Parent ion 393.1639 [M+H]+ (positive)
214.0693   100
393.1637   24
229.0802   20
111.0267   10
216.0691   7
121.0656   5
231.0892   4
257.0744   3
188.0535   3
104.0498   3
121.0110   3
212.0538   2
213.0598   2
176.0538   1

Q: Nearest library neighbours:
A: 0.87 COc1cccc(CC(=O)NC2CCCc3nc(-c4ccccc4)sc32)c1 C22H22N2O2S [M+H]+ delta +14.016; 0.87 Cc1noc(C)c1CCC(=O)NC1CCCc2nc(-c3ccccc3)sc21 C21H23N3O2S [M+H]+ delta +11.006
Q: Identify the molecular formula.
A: C23H24N2O2S
Q: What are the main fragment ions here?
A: 257.0744 C14H13N2OS+, 229.0802 C13H13N2S+, 214.0693 C13H12NS+, 188.0535 C11H10NS+, 121.0656 C8H9O+
Q: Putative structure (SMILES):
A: COc1ccccc1CCC(=O)NC1CCCc2nc(-c3ccccc3)sc21
Q: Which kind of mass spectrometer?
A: Bruker timsTOF Pro 2
Q: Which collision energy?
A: 40 eV
Q: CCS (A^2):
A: 189.4
